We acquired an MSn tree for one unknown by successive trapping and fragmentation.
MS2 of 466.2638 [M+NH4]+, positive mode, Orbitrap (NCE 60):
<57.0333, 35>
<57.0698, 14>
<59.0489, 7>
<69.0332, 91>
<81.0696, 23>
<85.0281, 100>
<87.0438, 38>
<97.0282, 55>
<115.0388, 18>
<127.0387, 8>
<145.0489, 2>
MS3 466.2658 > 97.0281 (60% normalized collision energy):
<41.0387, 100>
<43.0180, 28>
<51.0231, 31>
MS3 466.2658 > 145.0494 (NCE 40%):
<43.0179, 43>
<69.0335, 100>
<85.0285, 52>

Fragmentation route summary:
C21H40NO10+ -(C16H35NO8)-> C5H5O2+
C21H40NO10+ -(C15H31NO6)-> C6H9O4+
FORMULA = C21H36O10
SMILES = CC1(C)C2CCC(COC3OC(COC4OCC(O)(CO)C4O)C(O)C(O)C3O)C1C2
